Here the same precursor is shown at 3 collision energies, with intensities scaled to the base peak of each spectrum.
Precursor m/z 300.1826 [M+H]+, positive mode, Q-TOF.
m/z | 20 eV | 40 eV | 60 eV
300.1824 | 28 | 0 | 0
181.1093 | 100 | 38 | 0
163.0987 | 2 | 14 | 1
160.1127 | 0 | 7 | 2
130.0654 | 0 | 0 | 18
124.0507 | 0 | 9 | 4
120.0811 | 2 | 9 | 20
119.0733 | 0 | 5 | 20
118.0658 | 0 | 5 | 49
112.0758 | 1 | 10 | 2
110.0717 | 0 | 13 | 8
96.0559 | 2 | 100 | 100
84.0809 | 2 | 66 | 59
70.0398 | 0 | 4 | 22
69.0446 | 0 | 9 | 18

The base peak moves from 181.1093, C8H13N4O+, at the lowest energy to 96.0559, C4H6N3+, at the highest.
Q: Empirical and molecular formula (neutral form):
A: C16H21N5O
Q: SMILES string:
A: CC(CNC(=O)C(C)n1cncn1)N1CCc2ccccc21
Q: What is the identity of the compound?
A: N-[2-(2,3-dihydro-1H-indol-1-yl)propyl]-2-(1H-1,2,4-triazol-1-yl)propanamide
